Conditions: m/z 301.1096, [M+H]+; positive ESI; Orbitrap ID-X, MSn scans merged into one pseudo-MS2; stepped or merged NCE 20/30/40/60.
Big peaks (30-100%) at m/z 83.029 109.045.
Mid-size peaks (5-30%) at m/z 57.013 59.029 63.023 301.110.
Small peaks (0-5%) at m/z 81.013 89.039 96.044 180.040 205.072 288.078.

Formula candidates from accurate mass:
C15H13FN4O2 (+0.2 ppm), C7H15ClF2N8O (-0.7 ppm), C16H17N2O2P (-1.5 ppm), C8H13FN10S (-2.1 ppm), C12H14F2N4O3 (-3.6 ppm); 19 CHNOPSFCl formulas within 5 ppm
Based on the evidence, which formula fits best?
C15H13FN4O2
Diagnostic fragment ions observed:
109.045 = fluorobenzyl
Compound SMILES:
CN(Cc1ccccc1F)C(=O)c1cccn2c(=O)[nH]nc12
